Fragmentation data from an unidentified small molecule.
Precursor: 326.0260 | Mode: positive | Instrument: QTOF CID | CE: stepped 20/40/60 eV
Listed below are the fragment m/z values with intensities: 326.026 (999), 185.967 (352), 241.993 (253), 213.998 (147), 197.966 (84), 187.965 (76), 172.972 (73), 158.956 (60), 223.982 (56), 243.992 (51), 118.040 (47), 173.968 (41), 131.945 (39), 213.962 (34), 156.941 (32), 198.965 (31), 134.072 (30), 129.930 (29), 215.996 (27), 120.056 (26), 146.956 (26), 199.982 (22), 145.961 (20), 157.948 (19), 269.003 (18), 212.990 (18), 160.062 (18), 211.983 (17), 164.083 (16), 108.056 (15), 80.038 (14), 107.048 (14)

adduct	[M+H]+
precursor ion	C11H13BrN5O2+
formula	C11H12BrN5O2
smiles	Cc1nc(C2CN(c3ncncc3Br)CCO2)no1
